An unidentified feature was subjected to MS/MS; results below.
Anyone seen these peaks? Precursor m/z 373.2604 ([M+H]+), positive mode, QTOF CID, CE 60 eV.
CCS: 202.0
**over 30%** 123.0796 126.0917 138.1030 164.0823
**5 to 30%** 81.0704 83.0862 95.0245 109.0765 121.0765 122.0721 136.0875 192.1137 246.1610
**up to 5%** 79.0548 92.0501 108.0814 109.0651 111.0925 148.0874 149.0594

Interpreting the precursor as [M+H]+ gives M = 373.2604 - 1.0073, i.e. 372.2531 Da.
At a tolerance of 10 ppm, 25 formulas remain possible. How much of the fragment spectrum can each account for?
C18H33FN4O3 -1.5 ppm, 84%
C21H32N4O2 +1.6 ppm, 100%
C14H29FN10O +5.7 ppm, 98%
Of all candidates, C21H32N4O2 explains the product ions best (+1.6 ppm, RDBE 8).
Main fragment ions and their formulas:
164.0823 C8H10N3O+, loss of C13H23NO
138.1030 C7H12N3+, loss of C14H21NO2
126.0917 C7H12NO+, loss of C14H21N3O
123.0796 C8H11O+, loss of C13H22N4O
83.0862 C6H11+, loss of C15H22N4O2
So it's O=C(Nc1cnc(C(C)C)nc1)C1CCC(NC(=O)CC2CCCC2)CC1, which fits C21H32N4O2.
